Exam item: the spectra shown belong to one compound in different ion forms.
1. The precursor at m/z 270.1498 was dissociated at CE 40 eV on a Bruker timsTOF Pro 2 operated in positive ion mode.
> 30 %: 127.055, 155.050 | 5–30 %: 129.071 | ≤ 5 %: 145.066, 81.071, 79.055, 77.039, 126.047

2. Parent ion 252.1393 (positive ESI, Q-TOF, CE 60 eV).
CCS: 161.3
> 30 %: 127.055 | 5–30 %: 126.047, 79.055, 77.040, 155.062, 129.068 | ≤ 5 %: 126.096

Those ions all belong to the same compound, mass 269.1425 from 270.1498 as [M+H]+; 269.1426 from 252.1393 as [M+H-H2O]+.
- Write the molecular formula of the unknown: C17H19NO2
- Exercise: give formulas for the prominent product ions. from the [M+H]+ precursor, 155.050 C11H7O+, 129.071 C10H9+, 127.055 C10H7+
- What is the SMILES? O=C(NCC1CCCC1O)c1ccc2ccccc2c1
